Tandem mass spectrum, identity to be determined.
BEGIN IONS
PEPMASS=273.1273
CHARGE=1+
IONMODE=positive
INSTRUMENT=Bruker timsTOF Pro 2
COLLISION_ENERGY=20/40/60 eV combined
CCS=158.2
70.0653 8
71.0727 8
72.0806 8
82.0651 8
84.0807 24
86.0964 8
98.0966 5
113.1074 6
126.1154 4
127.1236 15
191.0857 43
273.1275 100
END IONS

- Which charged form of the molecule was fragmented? [M+H]+
- Monoisotopic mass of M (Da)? 272.1195
- Precursor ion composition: C12H21N2O3S+
- Annotated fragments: 191.0857 C7H15N2O2S+, 127.1236 C7H15N2+, 84.0807 C5H10N+
- Peak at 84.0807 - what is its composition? C5H10N+
- What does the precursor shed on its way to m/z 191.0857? C5H6O
- MolecularFormula: C12H20N2O3S
- What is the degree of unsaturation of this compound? 4
- Which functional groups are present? tertiary amine; sulfonamide; furan
- SMILES: CCN1CCCN(S(=O)(=O)c2ccc(C)o2)CC1
